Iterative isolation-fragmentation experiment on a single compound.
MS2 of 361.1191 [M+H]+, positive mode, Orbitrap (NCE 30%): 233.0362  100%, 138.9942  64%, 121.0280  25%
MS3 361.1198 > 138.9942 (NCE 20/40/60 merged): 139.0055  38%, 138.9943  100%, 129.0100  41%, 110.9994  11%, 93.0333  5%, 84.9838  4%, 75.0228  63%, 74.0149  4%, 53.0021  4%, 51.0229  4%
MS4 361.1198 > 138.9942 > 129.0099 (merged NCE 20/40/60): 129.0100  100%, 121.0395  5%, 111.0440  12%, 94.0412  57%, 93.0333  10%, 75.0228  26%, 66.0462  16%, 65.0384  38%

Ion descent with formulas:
C20H22ClO4+ -(C13H18O3)-> C7H4ClO+
Q: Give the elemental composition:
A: C20H21ClO4
Q: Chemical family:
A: Benzene and substituted derivatives / Benzophenones
Q: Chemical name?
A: fenofibrate
Q: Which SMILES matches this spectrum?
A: CC(C)OC(=O)C(C)(C)Oc1ccc(C(=O)c2ccc(Cl)cc2)cc1
